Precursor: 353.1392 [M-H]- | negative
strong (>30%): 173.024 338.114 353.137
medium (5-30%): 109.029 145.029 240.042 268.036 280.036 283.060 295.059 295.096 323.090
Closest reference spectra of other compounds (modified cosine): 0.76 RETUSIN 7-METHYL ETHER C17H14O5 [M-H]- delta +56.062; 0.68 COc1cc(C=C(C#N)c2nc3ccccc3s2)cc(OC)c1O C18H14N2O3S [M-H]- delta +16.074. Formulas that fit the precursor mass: C21H22O5 (-0.7 ppm), C12H16F2N10O (-3.3 ppm), C14H24F6OS (+3.6 ppm); 34 CHNOPSFCl formulas within 5 ppm. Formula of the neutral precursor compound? C21H22O5. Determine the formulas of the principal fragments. 323.090 C19H15O5-, 268.036 C15H8O5-, 240.042 C14H8O4-, 173.024 C10H5O3-, 145.029 C9H5O2-. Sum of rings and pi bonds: 11. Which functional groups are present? phenol, methoxy, benzene ring, furan, prenyl. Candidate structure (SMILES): COc1cc2oc(-c3ccc(O)cc3O)cc2c(OC)c1CC=C(C)C. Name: Gancaonin I. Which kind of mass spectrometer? Orbitrap ID-X. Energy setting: merged NCE 20/30/60.
